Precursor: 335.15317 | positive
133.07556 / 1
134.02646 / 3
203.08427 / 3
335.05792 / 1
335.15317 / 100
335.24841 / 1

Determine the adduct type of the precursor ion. [M+H]+
Predicted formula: C16H22N4O2S
What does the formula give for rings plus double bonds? 8
Structure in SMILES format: Cc1nc2ccccc2n1C1CCN(S(=O)(=O)N2CCCC2)C1
Instrument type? Orbitrap ID-X
Which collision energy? NCE 20%
